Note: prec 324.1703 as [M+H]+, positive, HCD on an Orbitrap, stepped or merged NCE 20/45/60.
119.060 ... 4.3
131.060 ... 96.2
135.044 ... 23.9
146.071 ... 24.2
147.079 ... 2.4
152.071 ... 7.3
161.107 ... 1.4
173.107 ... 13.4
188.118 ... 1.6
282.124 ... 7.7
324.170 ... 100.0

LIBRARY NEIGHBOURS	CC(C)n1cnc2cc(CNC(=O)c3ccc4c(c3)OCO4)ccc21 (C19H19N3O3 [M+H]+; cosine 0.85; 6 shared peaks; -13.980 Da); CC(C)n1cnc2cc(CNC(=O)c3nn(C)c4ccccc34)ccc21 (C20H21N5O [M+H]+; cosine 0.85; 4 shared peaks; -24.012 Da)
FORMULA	C19H21N3O2
NAME	2-METHOXY-N-{[1-(PROPAN-2-YL)-1H-1,3-BENZODIAZOL-5-YL]METHYL}BENZAMIDE
SMILES	COc1ccccc1C(=O)NCc1ccc2c(c1)ncn2C(C)C
